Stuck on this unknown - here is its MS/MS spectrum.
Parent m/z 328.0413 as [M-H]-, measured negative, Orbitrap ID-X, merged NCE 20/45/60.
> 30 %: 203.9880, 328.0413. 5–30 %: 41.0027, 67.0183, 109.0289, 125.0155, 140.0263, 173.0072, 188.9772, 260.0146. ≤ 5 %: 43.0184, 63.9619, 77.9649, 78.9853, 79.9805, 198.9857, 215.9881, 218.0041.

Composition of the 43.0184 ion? C2H3O-
What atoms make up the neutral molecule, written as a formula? C14H16ClNO4S
Structure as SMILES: c1(C(O)CCNS(=O)(=O)c2cccc(Cl)c2C)ccco1
